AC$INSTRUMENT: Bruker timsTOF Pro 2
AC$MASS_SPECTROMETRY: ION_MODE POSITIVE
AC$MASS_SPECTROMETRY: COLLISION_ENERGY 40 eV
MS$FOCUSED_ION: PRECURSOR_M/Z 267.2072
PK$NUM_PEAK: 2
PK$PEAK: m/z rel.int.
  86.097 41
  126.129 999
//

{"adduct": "[M+H]+", "candidate_formulas": "C8H26N8S (-0.7 ppm), C15H26N2O2 (+1.9 ppm), C12H27FN2O3 (-2.4 ppm), C10H27ClN6 (+5.1 ppm), C8H23FN8O (+7.7 ppm)", "formula": "C15H26N2O2", "smiles": "CC(C)(C(=O)NC1CC12CC(O)C2)N1CCCCC1"}
